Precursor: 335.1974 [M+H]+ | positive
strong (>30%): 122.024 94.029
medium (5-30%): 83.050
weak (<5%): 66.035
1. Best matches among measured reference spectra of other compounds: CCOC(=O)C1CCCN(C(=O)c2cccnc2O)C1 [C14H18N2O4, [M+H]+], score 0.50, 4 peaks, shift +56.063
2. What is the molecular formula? C18H26N2O4
3. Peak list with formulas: 122.024 C6H4NO2+, 94.029 C5H4NO+, 83.050 C5H7O+
4. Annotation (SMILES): CCC1CN(C(=O)c2cccnc2OC(C)C)CC2(CCOC2)O1
5. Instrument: Bruker timsTOF Pro 2
6. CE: 60 eV
7. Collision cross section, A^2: 179.8
